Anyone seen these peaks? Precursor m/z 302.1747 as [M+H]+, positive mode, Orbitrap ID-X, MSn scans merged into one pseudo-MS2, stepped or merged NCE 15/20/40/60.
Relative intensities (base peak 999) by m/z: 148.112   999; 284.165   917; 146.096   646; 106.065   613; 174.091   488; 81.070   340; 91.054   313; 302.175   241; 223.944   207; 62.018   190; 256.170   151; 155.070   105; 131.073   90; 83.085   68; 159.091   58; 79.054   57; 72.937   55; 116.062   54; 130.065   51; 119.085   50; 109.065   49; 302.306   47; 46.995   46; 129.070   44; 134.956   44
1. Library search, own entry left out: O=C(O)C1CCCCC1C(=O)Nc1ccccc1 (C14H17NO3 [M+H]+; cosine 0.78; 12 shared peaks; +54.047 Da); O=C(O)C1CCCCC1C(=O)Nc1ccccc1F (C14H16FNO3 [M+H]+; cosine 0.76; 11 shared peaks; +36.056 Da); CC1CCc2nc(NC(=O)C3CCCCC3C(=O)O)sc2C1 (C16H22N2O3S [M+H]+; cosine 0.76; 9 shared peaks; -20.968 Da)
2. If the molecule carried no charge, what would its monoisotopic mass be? 301.1678
3. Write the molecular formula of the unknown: C18H23NO3
4. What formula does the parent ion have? C18H24NO3+
5. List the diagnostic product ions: 91.054 = benzyl/tropylium
6. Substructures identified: carboxylic acid, amide, benzene ring
7. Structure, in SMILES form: O=C(O)C1CCCCC1C(=O)Nc1ccc2c(c1)CCCC2
